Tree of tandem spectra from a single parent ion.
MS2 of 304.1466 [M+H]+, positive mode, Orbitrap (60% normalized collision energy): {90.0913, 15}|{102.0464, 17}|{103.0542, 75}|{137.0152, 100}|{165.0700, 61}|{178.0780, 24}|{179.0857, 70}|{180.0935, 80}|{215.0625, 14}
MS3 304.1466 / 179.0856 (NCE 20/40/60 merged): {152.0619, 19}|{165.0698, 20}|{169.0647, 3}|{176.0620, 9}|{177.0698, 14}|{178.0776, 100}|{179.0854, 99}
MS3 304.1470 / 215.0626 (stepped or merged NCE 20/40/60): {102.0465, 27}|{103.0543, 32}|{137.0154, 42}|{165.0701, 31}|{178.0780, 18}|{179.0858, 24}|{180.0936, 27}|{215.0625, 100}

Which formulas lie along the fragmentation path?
C18H23ClNO+, minus C4H12ClNO gives C14H11+
C18H23ClNO+, minus C4H11NO gives C14H12Cl+
{"formula": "C18H22ClNO", "class": "Diphenylmethanes", "smiles": "CN(C)CCOC(C)(c1ccccc1)c1ccc(Cl)cc1", "name": "Chlorphenoxamine"}
